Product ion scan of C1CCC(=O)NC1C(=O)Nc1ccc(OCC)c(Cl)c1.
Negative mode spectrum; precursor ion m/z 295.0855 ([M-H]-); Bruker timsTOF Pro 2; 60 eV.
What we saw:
89.003 14
132.009 34
167.986 100
